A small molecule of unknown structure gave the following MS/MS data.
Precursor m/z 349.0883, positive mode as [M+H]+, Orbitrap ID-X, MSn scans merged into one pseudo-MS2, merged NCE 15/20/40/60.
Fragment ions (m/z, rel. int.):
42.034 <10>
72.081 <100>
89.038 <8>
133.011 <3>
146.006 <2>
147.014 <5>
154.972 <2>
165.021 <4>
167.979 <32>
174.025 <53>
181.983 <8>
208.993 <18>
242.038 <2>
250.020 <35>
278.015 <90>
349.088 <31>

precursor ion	C16H18ClN4OS+
fragments	278.015 C12H9ClN3OS+, 250.020 C11H9ClN3S+, 89.038 C7H5+, 72.081 C4H10N+, 42.034 C2H4N+
neutral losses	C4H9N (pyrrolidine) to 278.015
formula	C16H17ClN4OS
smiles	Cc1nc2sc(C(c3ccccc3Cl)N3CCCC3)c(O)n2n1
